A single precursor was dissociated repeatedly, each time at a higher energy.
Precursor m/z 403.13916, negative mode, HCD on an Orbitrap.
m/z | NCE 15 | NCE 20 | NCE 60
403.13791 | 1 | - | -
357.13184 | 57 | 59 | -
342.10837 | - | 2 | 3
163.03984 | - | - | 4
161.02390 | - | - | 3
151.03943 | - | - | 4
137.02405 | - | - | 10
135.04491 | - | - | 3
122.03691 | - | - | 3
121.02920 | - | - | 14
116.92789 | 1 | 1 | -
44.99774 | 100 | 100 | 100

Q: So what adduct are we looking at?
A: [M+HCOO]-
Q: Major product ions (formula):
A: 121.02920 C7H5O2-
Q: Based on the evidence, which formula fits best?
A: C20H22O6
Q: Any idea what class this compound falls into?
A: Lignans, neolignans and related compounds > Furanoid lignans
Q: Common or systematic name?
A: Clemaphenol A
Q: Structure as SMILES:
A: COc1ccc(C2OCC3C(c4ccc(OC)c(O)c4)OCC23)cc1O
